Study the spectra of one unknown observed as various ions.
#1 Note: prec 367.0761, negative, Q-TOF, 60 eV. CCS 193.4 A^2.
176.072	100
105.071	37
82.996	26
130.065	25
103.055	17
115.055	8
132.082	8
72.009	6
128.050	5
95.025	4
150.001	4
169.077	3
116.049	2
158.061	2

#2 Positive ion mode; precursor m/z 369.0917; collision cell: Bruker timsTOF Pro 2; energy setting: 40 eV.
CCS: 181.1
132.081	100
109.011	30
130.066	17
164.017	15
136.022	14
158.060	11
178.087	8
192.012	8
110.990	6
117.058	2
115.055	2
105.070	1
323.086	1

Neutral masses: 368.0834 from 367.0761 as [M-H]-; 368.0844 from 369.0917 as [M+H]+.
- Composition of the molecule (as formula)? C19H16N2O4S
- Assign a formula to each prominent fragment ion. from the [M+H]+ precursor, 164.017 C8H6NOS+; 158.060 C10H8NO+; 136.022 C7H6NS+; 132.081 C9H10N+; 130.066 C9H8N+
- 2D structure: s1cccc1-c1nc(CC(=O)N2Cc3ccccc3CC2C(=O)O)co1
- Compound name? 2-{2-[2-(thiophen-2-yl)-1,3-oxazol-4-yl]acetyl}-1,2,3,4-tetrahydroisoquinoline-3-carboxylic acid
